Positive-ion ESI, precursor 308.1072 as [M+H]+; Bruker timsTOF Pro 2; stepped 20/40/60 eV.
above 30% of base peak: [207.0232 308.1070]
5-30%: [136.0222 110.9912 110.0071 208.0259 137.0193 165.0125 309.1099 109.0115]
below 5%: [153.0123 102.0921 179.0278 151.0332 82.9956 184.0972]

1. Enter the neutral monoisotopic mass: 307.0991
2. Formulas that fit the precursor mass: C14H17N3O3S (+2.8 ppm), C10H16F2N5O2P (-3.4 ppm), C10H17N3O8 (-5.3 ppm), C8H20Cl2FN5O2 (+6.9 ppm); 47 CHNOPSFCl formulas within 10 ppm
3. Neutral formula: C14H17N3O3S
4. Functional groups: amide, morpholine, thiophene
5. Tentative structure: CC1COCCN1C(=O)CCc1nnc(-c2ccsc2)o1
